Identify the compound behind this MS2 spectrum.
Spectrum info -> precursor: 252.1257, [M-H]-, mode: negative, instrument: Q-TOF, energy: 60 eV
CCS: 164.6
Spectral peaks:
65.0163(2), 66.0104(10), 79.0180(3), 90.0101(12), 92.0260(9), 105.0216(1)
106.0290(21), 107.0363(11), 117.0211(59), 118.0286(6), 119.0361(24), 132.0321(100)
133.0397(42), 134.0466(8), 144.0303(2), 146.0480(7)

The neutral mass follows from [M-H]- as 252.1257 + 1.0073 = 253.1330 Da.
The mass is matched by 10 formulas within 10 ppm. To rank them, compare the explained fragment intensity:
C11H16FN5O -3.6 ppm, 97%
C14H15N5 +0.9 ppm, 96%
C13H20ClN3 -6.3 ppm, 12%
C13H19NO4 +6.2 ppm, 11%
Candidate C14H15N5 preferred (+0.9 ppm, RDBE 10); candidates such as C11H16FN5O achieve the same coverage only with more heteroatom kinds.
So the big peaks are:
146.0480 C6H4N5-, loss of C8H10
133.0397 C5H3N5-, loss of C9H11
132.0321 C5H2N5-, loss of C9H12
119.0361 C5H3N4-, loss of C9H11N
118.0286 C5H2N4-, loss of C9H12N
117.0211 C5HN4-, loss of C9H13N
Substructures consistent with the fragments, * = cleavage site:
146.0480 *CNc1ncnc2[nH]cnc12
133.0397 *Nc1ncnc2[nH]cnc12
132.0321 *Nc1ncnc2[nH]cnc12
119.0361 *c1ncnc2[nH]cnc12
The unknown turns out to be N-(3-phenylpropyl)-9H-purin-6-amine; its formula is C14H15N5 and its SMILES is c1ccc(CCCNc2ncnc3[nH]cnc23)cc1.
